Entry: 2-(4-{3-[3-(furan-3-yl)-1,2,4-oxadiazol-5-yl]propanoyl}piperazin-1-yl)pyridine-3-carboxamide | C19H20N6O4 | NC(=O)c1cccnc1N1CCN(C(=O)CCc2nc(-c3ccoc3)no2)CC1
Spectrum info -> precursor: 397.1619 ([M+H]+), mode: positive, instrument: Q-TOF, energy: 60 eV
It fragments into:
       m/z  abundance Annotation
--------------------------------
    80.050      0.267     C5H6N+
    82.030      0.297    C4H4NO+
   107.061      0.618    C6H7N2+
   109.040      0.218   C5H5N2O+
   119.061      0.293    C7H7N2+
   120.045      0.274    C7H6NO+
   131.061      0.202    C8H7N2+
   134.048      0.132
   135.056      0.814   C7H7N2O+
   145.077      0.379    C9H9N2+
   147.056      1.000   C8H7N2O+
   155.061      0.137   C10H7N2+
   161.071      0.289   C9H9N2O+
   172.088      0.378  C10H10N3+
   173.071      0.241  C10H9N2O+
   226.097      0.168 C13H12N3O+
CCS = 187.7
